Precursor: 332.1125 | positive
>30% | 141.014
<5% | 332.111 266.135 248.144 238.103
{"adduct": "[M+H]+", "neutral_mass": "331.1054", "candidate_formulas": "C12H24Cl2FN3S (+0.1 ppm), C15H19F2NO3S (-0.4 ppm), C9H20F2N5O2PS (+2.7 ppm), C8H16F3N7O2S (+4.2 ppm), C10H23ClFN5S2 (-4.6 ppm); 31 CHNOPSFCl formulas within 5 ppm", "formula": "C15H19F2NO3S", "fragments": "266.135 C15H18F2NO+; 141.014 C7H3F2O+", "smiles": "CCCCN(C(=O)c1c(F)cccc1F)C1CCS(=O)(=O)C1", "name": "N-butyl-N-(1,1-dioxidotetrahydrothiophen-3-yl)-2,6-difluorobenzamide", "instrument": "Orbitrap ID-X", "collision_energy": "30% (normalized)"}
